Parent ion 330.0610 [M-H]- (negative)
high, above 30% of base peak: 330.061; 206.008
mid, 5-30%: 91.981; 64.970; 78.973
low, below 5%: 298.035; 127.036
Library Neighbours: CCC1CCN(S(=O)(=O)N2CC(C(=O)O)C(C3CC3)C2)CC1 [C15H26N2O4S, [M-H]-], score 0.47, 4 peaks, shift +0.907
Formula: C14H15F2NO4S
Fragments: 298.035 C13H10F2NO3S-; 91.981 CH2NO2S-; 78.973 HNO2S-; 64.970 HO2S-
Neutral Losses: CH4O (methanol) to 298.035
Rdbe: 7
Groups: methoxy; sulfonamide; benzene ring; furan; aryl fluoride
Smiles: COC(CNS(=O)(=O)Cc1cc(F)cc(F)c1)c1ccco1
Instrument: Orbitrap ID-X
Collision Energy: 20% (normalized)
